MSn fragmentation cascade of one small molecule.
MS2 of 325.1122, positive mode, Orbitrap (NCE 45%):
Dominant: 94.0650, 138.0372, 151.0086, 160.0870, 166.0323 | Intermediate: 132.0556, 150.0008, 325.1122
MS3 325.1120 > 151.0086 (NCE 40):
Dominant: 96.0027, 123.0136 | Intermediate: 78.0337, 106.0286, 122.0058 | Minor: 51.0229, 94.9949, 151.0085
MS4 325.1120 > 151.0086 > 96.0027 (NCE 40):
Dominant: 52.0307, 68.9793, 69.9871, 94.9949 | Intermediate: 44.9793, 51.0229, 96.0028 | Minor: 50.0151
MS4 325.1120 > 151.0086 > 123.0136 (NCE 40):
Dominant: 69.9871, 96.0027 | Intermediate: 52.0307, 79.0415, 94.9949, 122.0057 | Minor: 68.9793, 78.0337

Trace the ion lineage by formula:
C17H17N4OS+ -(C10H12N3)-> C7H5NOS+ -(C2HNO)-> C5H4S+
C17H17N4OS+ -(C10H12N3)-> C7H5NOS+ -(CO)-> C6H5NS+
Adduct	[M+H]+
Formula	C17H16N4OS
Smiles	CSc1ccccc1NC(=O)c1ccc2nc(C3CC3)cn2n1
Name	2-cyclopropyl-N-[2-(methylsulfanyl)phenyl]imidazo[1,2-b]pyridazine-6-carboxamide
